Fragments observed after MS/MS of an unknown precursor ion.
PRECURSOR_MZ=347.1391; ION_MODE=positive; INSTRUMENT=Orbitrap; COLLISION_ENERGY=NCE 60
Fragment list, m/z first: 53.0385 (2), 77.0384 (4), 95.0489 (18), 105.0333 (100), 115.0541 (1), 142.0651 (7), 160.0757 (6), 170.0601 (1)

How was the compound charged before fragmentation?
[M+H]+
Formula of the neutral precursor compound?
C21H18N2O3
Propose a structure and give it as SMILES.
CCOC(=O)CC1(C#N)c2ccccc2C=CN1C(=O)c1ccccc1
